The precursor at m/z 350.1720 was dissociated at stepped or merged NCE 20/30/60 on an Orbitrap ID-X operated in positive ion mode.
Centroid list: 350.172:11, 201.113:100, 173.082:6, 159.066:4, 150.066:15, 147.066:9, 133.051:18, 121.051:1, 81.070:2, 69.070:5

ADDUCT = [M+H]+
FORMULA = C18H19N7O
SMILES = Cc1cn2nc(OCC3CCN(c4nccc(C#N)n4)CC3)ccc2n1
